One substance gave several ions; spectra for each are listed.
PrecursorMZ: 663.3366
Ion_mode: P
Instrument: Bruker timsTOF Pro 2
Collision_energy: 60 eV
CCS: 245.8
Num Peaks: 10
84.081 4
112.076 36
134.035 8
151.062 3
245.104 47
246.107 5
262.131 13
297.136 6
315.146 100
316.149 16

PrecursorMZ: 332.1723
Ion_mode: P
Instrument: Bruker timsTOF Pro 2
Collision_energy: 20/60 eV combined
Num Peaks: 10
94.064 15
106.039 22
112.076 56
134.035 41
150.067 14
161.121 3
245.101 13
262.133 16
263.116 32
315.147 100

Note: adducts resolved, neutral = 331.1647 from 663.3366 as [2M+H]+, 331.1650 from 332.1723 as [M+H]+.
Question: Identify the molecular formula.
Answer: C16H21N5O3
Question: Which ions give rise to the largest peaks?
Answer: from the [2M+H]+ precursor, 315.146 C16H19N4O3+, 262.131 C12H16N5O2+, 245.104 C12H13N4O2+, 134.035 C6H4N3O+, 112.076 C6H10NO+
Question: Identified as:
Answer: 5-{5-[1-(2-methylpropanoyl)piperidin-4-yl]-1,2,4-oxadiazol-3-yl}-1H-pyrrole-3-carboxamide
Question: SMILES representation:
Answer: CC(C)C(=O)N1CCC(c2nc(-c3cc(C(N)=O)c[nH]3)no2)CC1
